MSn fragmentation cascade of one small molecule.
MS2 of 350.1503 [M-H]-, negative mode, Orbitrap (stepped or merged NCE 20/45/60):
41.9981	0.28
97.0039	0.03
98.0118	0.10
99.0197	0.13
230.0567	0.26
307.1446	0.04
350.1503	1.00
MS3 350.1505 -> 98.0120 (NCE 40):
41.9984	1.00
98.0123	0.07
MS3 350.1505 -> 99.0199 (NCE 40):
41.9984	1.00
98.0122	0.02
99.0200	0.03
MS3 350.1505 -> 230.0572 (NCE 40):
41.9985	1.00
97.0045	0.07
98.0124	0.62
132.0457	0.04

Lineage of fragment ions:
C20H20N3O3- -(C17H18NO)-> C3H2N2O2-
C20H20N3O3- -(C17H17NO)-> C3H3N2O2-
C20H20N3O3- -(C9H12)-> C11H8N3O3-
formula: C20H21N3O3
smiles: CC(C)(C(=O)Nc1ccc(CC2NC(=O)NC2=O)cc1)c1ccccc1
